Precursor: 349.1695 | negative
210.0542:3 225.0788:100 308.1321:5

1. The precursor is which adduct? [M-H]-
2. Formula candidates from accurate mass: C19H27ClN2O2 (+1.9 ppm), C17H31FO2S2 (+5.2 ppm), C14H27FN4O3S (-5.7 ppm); 46 CHNOPSFCl formulas within 10 ppm
3. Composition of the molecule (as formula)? C19H27ClN2O2
4. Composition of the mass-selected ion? C19H26ClN2O2-
5. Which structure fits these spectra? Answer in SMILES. C=CCC1(O)CCN(C(C)C(=O)NC(C)c2ccc(Cl)cc2)CC1
6. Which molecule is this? N-[1-(4-chlorophenyl)ethyl]-2-[4-hydroxy-4-(prop-2-en-1-yl)piperidin-1-yl]propanamide
7. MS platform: Bruker timsTOF Pro 2
8. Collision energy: 20/40 eV combined
9. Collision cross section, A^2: 187.7
